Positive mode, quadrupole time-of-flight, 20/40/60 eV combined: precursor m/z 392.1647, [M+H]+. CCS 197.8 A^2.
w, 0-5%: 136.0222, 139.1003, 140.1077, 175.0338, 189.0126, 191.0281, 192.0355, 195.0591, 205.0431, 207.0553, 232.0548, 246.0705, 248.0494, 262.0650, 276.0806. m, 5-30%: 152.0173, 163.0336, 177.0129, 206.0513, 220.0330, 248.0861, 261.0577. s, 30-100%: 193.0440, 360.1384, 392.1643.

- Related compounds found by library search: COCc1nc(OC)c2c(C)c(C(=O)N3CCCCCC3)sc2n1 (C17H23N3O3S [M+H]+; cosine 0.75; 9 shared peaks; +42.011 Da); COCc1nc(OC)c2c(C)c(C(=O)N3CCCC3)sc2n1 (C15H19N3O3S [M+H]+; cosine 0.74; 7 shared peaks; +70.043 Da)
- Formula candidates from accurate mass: C11H25Cl2F2N9 (-1.0 ppm), C19H25N3O4S (+2.2 ppm), C12H25F3N5O4P (-5.6 ppm); 105 CHNOPSFCl formulas within 10 ppm
- What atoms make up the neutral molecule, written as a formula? C19H25N3O4S
- Main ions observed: 360.1384 C18H22N3O3S+, 193.0440 C9H9N2OS+, 163.0336 C8H7N2S+
- Putative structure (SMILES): COCc1nc(OC)c2c(C)c(C(=O)N3CCOC4(CCCC4)C3)sc2n1
